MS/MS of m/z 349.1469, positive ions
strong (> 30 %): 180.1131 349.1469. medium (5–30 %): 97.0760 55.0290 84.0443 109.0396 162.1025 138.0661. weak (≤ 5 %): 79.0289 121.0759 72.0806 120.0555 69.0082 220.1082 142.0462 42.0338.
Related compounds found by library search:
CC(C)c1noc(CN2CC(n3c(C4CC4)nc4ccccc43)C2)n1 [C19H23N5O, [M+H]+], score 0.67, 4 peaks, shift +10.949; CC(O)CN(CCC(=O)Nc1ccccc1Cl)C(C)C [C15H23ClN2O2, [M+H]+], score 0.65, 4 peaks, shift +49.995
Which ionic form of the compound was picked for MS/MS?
[M+H]+
Which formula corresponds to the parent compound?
C17H18F2N4O2
Assign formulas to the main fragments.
180.1131 C9H14N3O+, 162.1025 C9H12N3+, 138.0661 C6H8N3O+, 120.0555 C6H6N3+, 109.0396 C5H5N2O+, 97.0760 C5H9N2+, 79.0289 C4H3N2+, 72.0806 C4H10N+
Product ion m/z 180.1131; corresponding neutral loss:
C8H5F2NO
Candidate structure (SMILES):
Cc1cc(OCC(=O)Nc2ccc(F)cc2F)nc(N2CCCC2)n1
Which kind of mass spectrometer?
Orbitrap ID-X, MSn scans merged into one pseudo-MS2
CE:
merged NCE 20/40/45/60
